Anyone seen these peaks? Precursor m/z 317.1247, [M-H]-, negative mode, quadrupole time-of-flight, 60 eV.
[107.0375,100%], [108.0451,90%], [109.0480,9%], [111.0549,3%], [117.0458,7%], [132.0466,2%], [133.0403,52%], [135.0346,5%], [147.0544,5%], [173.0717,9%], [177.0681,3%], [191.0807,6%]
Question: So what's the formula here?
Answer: C15H18N4O4
Question: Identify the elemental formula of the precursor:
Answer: C15H17N4O4-
Question: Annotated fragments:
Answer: 191.0807 C10H11N2O2-; 173.0717 C10H9N2O-; 133.0403 C7H5N2O-; 117.0458 C7H5N2-; 108.0451 C6H6NO-
Question: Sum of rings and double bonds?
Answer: 9
Question: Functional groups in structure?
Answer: amide, pyridine, morpholine
Question: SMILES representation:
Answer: CCc1nnc(C2CN(C(=O)c3cncc(C)c3O)CCO2)o1
